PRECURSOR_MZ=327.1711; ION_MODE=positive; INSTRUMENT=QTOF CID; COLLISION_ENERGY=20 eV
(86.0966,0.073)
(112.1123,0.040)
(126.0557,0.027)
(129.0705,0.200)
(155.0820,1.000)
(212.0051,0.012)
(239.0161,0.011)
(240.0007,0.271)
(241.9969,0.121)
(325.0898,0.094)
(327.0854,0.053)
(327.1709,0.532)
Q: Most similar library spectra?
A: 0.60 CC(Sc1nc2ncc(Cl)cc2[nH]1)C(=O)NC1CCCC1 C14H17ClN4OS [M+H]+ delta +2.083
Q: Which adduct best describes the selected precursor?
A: [M+H]+
Q: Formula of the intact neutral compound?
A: C19H22N2O3
Q: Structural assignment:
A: O=C(CC1CCc2ccccc2C1)N1CC(c2cc(CO)on2)C1
